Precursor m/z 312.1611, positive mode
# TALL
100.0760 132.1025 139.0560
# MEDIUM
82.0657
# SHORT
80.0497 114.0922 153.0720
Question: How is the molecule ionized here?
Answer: [M+H]+
Question: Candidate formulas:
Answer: C16H22FNO4 (+1.7 ppm), C9H19F6N5 (-2.1 ppm), C13H22N5O2P (+8.7 ppm); 28 CHNOPSFCl formulas within 10 ppm
Question: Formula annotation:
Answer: C16H22FNO4
Question: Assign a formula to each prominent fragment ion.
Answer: 153.0720 C9H10FO+, 139.0560 C8H8FO+, 132.1025 C6H14NO2+, 100.0760 C5H10NO+, 82.0657 C5H8N+
Question: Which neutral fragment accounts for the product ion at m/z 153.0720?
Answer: C7H13NO3
Question: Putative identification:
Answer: 3-(3-fluoro-4-methoxyphenyl)-1-[(2S,4R)-2-(hydroxymethyl)-4-methoxypyrrolidin-1-yl]propan-1-one
Question: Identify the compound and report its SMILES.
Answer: C(Cc1ccc(OC)c(F)c1)C(=O)N1CC(OC)CC1CO
Question: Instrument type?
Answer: Bruker timsTOF Pro 2
Question: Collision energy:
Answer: 40 eV
Question: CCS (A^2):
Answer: 167.8
